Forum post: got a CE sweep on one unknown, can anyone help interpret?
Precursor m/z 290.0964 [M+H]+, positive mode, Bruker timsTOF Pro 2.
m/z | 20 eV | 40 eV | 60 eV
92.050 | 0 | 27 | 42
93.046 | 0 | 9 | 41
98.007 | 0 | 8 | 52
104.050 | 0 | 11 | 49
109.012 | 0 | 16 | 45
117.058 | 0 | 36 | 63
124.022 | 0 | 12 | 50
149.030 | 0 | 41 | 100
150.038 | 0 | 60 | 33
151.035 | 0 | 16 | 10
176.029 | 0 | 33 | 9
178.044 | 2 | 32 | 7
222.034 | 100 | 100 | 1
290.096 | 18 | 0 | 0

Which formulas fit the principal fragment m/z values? 222.034 C9H8N3O2S+, 178.044 C8H8N3S+, 176.029 C8H6N3S+, 117.058 C8H7N+, 104.050 C7H6N+, 93.046 C5H5N2+, 92.050 C6H6N+. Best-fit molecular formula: C14H15N3O2S. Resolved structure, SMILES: O=C(O)c1cnc(C=Cc2ccnn2CC2CCC2)s1.
